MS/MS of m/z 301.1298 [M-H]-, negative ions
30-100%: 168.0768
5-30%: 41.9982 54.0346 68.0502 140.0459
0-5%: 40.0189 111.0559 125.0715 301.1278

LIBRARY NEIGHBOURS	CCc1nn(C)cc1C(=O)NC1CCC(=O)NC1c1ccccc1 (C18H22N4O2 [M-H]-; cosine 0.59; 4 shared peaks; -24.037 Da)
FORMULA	C15H18N4O3
GROUPS	methoxy, benzene ring, pyrimidine
SMILES	[nH]1c(N(CC)N=Cc2ccc(OC)cc2)cc(=O)n(C)c1=O
NAME	4-methoxybenzaldehyde ethyl(1-methyl-2,6-dioxo-1,2,3,6-tetrahydropyrimidin-4-yl)hydrazone
INSTRUMENT	Orbitrap ID-X, MSn scans merged into one pseudo-MS2
COLLISION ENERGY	stepped or merged NCE 15/20/40/60
